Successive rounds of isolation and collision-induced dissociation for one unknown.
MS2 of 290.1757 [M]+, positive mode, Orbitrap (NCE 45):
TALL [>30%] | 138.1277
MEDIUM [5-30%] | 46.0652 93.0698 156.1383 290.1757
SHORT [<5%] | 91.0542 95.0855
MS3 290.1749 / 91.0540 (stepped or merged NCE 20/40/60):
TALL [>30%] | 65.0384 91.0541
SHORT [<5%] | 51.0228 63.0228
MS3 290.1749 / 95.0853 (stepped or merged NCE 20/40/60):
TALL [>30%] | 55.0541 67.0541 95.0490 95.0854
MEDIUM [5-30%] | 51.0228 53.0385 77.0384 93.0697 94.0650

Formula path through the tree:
C17H24NO3+, minus C10H17NO3 gives C7H7+
C17H24NO3+, minus C10H13NO3 gives C7H11+
Question: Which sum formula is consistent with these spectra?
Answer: C17H24NO3+
Question: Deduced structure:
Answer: C[N+]1(C)C2CCC1CC(OC(=O)C(O)c1ccccc1)C2
Question: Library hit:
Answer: Methylhomatropine
